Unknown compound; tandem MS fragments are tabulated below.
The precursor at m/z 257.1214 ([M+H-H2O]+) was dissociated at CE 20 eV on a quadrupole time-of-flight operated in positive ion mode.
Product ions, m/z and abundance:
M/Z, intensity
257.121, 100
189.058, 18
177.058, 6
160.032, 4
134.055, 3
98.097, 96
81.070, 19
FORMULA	C11H16F2N4O2
SMILES	C1CC(O)C(CNC(=O)Nc2cnn(C(F)F)c2)C1
